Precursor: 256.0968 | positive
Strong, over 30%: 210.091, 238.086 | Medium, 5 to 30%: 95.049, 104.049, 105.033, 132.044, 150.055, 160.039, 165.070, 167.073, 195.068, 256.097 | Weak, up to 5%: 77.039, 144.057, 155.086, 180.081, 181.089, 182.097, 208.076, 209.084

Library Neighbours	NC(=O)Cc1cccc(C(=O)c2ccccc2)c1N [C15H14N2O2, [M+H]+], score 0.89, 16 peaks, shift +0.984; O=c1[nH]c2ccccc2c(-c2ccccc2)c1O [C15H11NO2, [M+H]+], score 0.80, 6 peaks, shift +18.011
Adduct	[M+H]+
Formula	C15H13NO3
Fragments	238.086 C15H12NO2+; 210.091 C14H12NO+; 195.068 C13H9NO+; 150.055 C8H8NO2+; 132.044 C8H6NO+
Rdbe	10
Class	Benzenoids > Benzene and substituted derivatives > Benzophenones
Name	Amfenac
Smiles	Nc1c(CC(=O)O)cccc1C(=O)c1ccccc1
Instrument	Orbitrap ID-X
Collision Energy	stepped or merged NCE 20/30/60
